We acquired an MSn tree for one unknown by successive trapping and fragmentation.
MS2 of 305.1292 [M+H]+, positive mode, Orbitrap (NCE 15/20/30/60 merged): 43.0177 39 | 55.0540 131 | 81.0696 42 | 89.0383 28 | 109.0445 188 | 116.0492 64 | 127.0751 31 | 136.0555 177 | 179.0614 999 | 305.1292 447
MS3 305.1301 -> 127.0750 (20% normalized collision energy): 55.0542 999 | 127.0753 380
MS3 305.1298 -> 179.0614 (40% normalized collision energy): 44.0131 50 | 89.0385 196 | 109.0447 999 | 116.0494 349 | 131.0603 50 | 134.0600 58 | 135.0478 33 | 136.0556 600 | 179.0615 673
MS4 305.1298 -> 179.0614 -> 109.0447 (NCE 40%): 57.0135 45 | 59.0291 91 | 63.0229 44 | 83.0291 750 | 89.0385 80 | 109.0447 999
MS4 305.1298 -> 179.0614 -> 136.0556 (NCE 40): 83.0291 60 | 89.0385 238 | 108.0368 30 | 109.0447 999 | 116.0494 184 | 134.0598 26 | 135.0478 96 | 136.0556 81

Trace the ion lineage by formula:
C16H18FN2O3+ -(C9H7FN2O)-> C7H11O2+
C16H18FN2O3+ -(C7H10O2)-> C9H8FN2O+ -(CHNO)-> C8H7FN+
Formula	C16H17FN2O3
Smiles	CC1CC(C(=O)Nc2nc(-c3ccccc3F)co2)CCO1
